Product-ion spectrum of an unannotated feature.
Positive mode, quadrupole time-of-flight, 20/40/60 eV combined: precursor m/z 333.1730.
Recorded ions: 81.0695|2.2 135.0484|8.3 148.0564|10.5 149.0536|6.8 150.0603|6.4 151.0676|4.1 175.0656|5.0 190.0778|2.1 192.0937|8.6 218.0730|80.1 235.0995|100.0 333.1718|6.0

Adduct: [M+H]+
What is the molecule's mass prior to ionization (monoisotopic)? 332.1649
If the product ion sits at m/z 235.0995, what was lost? C6H10O
What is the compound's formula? C17H21FN4O2
Structure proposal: Cc1cc(NC(=O)NC2(C)CCOCC2)nn1-c1cccc(F)c1
Give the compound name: 3-[1-(3-fluorophenyl)-5-methyl-1H-pyrazol-3-yl]-1-(4-methyloxan-4-yl)urea
